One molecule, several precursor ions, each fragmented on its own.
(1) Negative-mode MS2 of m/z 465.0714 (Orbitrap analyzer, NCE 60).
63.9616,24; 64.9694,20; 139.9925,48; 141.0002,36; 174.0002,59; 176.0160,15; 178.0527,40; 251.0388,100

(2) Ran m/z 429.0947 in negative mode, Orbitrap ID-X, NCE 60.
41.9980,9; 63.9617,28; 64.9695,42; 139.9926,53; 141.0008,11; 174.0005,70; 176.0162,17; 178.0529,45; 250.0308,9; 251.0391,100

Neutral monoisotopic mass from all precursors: 430.1020 from 465.0714 as [M+Cl]-; 430.1020 from 429.0947 as [M-H]-.
Which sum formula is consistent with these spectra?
C21H22N2O4S2
Peak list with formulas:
from the [M+Cl]- precursor, 251.0388 C12H11O4S-
To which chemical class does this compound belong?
Benzenoids > Benzene and substituted derivatives > Benzenesulfonamides
SMILES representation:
CN(CC1CCCO1)S(=O)(=O)c1ccc(C(=O)Nc2ccc3sccc3c2)cc1
